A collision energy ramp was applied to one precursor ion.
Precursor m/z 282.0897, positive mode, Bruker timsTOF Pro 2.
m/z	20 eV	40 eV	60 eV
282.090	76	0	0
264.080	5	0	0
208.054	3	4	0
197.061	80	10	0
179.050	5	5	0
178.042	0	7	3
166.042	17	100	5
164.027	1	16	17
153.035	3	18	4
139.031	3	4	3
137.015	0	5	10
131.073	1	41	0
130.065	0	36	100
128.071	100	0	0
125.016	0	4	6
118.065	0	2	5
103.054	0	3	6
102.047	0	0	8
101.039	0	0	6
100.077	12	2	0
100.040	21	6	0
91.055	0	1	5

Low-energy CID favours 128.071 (C6H10NO2+), whereas high-energy CID favours 130.065 (C9H8N+).
{"adduct": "[M+H]+", "fragments": "197.061 C13H9O2+; 166.042 C9H9ClN+; 164.027 C9H7ClN+; 131.073 C9H9N+; 130.065 C9H8N+; 128.071 C6H10NO2+; 100.077 C5H10NO+; 100.040 C4H6NO2+", "formula": "C14H16ClNO3", "smiles": "O=C1OCCC1N1CCOC(c2ccc(Cl)cc2)C1", "name": "3-[2-(4-chlorophenyl)morpholin-4-yl]oxolan-2-one"}
